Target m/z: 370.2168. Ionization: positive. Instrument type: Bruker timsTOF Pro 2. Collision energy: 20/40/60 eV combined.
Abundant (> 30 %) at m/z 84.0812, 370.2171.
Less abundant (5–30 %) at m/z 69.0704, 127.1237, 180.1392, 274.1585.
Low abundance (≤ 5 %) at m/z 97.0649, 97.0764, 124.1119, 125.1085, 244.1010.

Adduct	[M+H]+
Neutral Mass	369.2086
Precursor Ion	C18H32N3O3S+
Fragments	274.1585 C12H24N3O2S+; 244.1010 C11H18NO3S+; 180.1392 C11H18NO+; 127.1237 C7H15N2+; 97.0764 C5H9N2+; 84.0812 C5H10N+; 69.0704 C5H9+
Formula	C18H31N3O3S
Rdbe	5
Smiles	C1CC1N1CCN(S(=O)(=O)C2CCCN(C(=O)C3CCCC3)C2)CC1
